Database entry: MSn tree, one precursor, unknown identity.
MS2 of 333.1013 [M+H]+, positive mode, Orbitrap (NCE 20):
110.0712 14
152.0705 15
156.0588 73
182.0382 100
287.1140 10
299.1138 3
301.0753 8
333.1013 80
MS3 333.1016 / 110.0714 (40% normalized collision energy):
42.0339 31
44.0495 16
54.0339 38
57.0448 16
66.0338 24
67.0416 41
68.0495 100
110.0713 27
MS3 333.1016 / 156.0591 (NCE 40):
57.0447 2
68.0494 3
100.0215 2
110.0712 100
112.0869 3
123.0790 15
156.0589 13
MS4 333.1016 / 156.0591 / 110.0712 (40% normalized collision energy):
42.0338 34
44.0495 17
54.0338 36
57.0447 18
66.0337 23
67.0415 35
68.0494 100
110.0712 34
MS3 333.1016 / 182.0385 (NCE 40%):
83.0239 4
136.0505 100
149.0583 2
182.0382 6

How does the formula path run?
C15H17N4O3S+, minus C10H9NO3S gives C5H8N3+
C15H17N4O3S+, minus C9H7NO3 gives C6H10N3S+, minus CH2S gives C5H8N3+
C15H17N4O3S+, minus C8H9NO2 gives C7H8N3OS+
Question: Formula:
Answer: C15H16N4O3S
Question: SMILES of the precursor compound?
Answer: COC(=O)c1ccc(NC(=O)Nc2c3c(nn2C)CSC3)cc1
